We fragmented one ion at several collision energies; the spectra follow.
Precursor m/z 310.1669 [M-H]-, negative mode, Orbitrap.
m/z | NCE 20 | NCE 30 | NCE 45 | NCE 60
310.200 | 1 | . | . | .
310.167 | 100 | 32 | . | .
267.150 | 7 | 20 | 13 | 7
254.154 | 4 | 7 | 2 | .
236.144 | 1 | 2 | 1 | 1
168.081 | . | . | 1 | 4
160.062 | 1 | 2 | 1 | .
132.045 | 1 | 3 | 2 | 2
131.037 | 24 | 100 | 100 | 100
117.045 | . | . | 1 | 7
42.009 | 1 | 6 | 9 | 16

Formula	C17H21N5O
Smiles	O=C(Nc1ccccc1-c1nn[nH]n1)C1CCC(C2CC2)CC1
